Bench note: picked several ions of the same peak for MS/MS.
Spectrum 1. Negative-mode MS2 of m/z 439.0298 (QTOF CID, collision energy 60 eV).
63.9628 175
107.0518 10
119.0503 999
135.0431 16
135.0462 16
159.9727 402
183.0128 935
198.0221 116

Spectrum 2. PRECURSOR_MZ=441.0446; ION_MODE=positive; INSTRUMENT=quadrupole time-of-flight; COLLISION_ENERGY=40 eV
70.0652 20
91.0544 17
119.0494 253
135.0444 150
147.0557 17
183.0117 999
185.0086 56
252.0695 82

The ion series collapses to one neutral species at 440.0371 from 439.0298 as [M-H]-; 440.0373 from 441.0446 as [M+H]+.
Question: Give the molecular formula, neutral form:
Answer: C19H18Cl2N2O4S
Question: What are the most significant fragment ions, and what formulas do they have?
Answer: from the [M-H]- precursor, 198.0221 C8H8NO3S-, 183.0128 C8H7O3S-, 159.9727 C6H4Cl2N-, 119.0503 C8H7O-, 63.9628 O2S-
Question: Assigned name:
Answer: N-(2,5-dichlorophenyl)-1-(2,3-dihydro-1-benzofuran-5-sulfonyl)pyrrolidine-2-carboxamide
Question: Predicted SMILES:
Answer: O=C(Nc1cc(Cl)ccc1Cl)C1CCCN1S(=O)(=O)c1ccc2c(c1)CCO2
